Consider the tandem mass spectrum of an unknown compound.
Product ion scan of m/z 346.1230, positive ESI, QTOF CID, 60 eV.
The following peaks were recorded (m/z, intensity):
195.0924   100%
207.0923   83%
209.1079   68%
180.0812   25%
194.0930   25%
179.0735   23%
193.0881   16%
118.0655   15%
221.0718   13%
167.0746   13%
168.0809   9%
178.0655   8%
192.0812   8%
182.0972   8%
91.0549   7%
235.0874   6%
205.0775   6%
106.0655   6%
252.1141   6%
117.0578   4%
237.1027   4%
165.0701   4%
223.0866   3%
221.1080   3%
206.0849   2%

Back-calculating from [M+H]+, 346.1230 - 1.0073 yields a neutral mass of 345.1157 Da.
Of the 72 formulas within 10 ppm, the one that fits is C17H19N3O3S (+2.9 ppm, RDBE 10).
Taking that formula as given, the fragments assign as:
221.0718 C14H9N2O+, loss of C3H11NO2S
209.1079 C14H13N2+, loss of C3H7NO3S
207.0923 C14H11N2+, loss of C3H9NO3S
195.0924 C13H11N2+, loss of C4H9NO3S
192.0812 C14H10N+, loss of C3H10N2O3S
180.0812 C13H10N+, loss of C4H10N2O3S
178.0655 C13H8N+, loss of C4H12N2O3S
168.0809 C12H10N+, loss of C5H10N2O3S
118.0655 C8H8N+, loss of C9H12N2O3S
So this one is N-[4-(2,3-dihydro-1H-indol-1-yl)phenyl]-2-methanesulfonamidoacetamide, C17H19N3O3S, with SMILES CS(=O)(=O)NCC(=O)Nc1ccc(N2CCc3ccccc32)cc1.
